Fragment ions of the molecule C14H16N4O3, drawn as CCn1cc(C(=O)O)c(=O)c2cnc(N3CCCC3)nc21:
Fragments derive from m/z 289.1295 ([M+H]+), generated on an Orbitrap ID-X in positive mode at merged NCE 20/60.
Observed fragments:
HIGH [30-100%]: m/z 261.098; 289.130
MID [5-30%]: m/z 219.051; 243.088
LOW [0-5%]: m/z 70.065; 146.071; 173.046; 187.098; 201.041; 215.093; 241.072; 271.120
